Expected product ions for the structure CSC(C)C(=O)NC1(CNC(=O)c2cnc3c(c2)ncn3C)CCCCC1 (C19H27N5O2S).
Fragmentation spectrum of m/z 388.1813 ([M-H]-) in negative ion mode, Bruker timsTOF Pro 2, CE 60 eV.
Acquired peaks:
72.046 4 = C3H6NO- / 105.046 50 / 106.040 4 / 132.057 100 = C7H6N3- / 153.102 14 = C8H13N2O- / 286.166 8 = C15H20N5O-
CCS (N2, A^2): 202.1
